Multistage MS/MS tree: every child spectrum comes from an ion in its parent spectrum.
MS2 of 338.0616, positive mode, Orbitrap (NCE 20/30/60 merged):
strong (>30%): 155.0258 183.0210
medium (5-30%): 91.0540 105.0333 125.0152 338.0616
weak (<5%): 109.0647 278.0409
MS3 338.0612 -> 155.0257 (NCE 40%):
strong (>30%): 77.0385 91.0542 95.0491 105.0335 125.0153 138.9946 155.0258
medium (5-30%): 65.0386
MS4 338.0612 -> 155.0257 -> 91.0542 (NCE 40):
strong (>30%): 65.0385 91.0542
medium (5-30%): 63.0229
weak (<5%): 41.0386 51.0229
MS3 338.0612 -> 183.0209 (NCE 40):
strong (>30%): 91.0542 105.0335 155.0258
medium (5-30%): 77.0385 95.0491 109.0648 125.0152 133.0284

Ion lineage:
C16H17ClNO3S+ -(C8H9NO2S)-> C8H8ClO+ -(CHClO)-> C7H7+
C16H17ClNO3S+ -(C7H9NOS)-> C9H8ClO2+
Adduct	[M+H]+
Formula	C16H16ClNO3S
Class	Amino acids, peptides, and analogues
Name	clopidogrel thiolactone
Smiles	C1(=O)C=C2CN(C(C(=O)OC)c3ccccc3Cl)CCC2S1
